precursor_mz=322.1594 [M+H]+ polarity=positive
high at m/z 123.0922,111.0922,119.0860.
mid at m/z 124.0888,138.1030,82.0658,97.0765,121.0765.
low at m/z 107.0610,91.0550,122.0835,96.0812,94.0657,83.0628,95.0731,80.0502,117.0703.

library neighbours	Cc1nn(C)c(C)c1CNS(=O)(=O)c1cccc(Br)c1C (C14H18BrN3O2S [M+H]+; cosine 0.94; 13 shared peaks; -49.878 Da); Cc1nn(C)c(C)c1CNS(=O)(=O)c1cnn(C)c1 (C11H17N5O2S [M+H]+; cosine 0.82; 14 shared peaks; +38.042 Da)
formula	C16H23N3O2S
groups	sulfonamide; benzene ring; pyrazole
smiles	Cc1cc(C)c(S(=O)(=O)NCc2c(C)nn(C)c2C)c(C)c1
instrument	Bruker timsTOF Pro 2
collision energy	40 eV
ccs	176.2
